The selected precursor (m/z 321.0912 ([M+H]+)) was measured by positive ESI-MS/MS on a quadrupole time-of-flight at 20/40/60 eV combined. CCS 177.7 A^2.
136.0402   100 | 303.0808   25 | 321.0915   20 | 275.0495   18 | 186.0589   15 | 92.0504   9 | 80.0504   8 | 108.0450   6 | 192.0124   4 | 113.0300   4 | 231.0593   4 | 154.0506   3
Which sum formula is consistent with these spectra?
C15H16N2O4S
What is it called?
ethyl 3-methyl-5-(6-methyl-4-oxo-1,4-dihydropyridine-3-amido)thiophene-2-carboxylate
SMILES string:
s1c(NC(=O)c2c[nH]c(C)cc2=O)cc(C)c1C(=O)OCC
